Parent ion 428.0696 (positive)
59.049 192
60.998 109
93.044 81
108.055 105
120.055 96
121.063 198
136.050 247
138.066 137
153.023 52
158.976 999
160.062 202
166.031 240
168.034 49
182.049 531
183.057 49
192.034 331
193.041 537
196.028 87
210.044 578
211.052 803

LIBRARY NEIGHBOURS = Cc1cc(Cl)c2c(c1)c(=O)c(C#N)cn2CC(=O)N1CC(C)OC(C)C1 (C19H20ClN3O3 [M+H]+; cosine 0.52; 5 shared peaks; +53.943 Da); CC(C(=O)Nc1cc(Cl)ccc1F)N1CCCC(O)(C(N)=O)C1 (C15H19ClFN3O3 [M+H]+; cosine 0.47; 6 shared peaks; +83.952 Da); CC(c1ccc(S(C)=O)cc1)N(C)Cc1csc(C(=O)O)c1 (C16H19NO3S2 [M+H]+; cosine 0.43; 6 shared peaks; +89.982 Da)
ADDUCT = [M+H]+
NEUTRAL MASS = 427.0637
FORMULA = C17H19Cl2N5O2S
PRECURSOR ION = C17H20Cl2N5O2S+
FRAGMENTS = 210.044 C7H8N5OS+, 192.034 C7H6N5S+, 182.049 C6H8N5S+, 160.062 C7H6N5+, 158.976 C7H5Cl2+
SMILES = COCCn1c(SCc2ccc(Cl)cc2Cl)nnc1-c1cn(C)nc1OC
INSTRUMENT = Orbitrap ID-X
COLLISION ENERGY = NCE 60%
